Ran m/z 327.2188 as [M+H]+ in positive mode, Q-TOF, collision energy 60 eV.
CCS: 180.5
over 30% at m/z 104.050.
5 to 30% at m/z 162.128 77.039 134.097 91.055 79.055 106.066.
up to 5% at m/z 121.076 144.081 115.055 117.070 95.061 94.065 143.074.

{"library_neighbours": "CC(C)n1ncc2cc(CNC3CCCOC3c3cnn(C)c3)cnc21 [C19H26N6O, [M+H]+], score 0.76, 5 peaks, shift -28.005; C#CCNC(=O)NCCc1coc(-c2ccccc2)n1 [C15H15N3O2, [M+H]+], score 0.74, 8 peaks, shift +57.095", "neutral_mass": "326.2107", "formula": "C19H26N4O", "fragments": "162.128 C11H16N+; 134.097 C9H12N+; 104.050 C7H6N+; 91.055 C7H7+; 77.039 C6H5+", "diagnostic_ions": "91.055 = benzyl/tropylium; 77.039 = phenyl", "smiles": "c1ccccc1C(C(=O)N(CC)CC)N1CC(n2cc(C)cn2)C1"}
